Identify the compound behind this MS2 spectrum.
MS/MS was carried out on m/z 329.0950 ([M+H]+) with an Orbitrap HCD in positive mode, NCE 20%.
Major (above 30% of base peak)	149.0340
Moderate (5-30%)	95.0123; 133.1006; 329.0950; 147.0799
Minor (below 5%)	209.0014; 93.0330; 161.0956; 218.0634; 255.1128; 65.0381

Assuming [M+H]+, subtracting the adduct gives 329.0950 - 1.0073 = 328.0877 Da for the neutral.
Filtering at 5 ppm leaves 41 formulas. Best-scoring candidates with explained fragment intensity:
C17H16N2O3S -1.3 ppm, 100%
C11H17N6O2PS +1.8 ppm, 97%
C10H13FN8O2S +3.4 ppm, 97%
C14H17FN2O4S -4.8 ppm, 100%
Candidate C17H16N2O3S preferred (-1.3 ppm, RDBE 11); candidates such as C14H17FN2O4S achieve the same coverage only with more heteroatom kinds.
Main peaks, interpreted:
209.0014 C8H5N2O3S+, loss of C9H12
147.0799 C10H11O+, loss of C7H6N2O2S
133.1006 C10H13+, loss of C7H4N2O3S
For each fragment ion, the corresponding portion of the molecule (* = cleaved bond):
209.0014 *C(=O)CSc1nnc(-c2ccco2)o1
147.0799 *C(=O)c1c(C)cc(C)cc1C
Match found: C17H16N2O3S / Cc1cc(C)c(C(=O)CSc2nnc(-c3ccco3)o2)c(C)c1
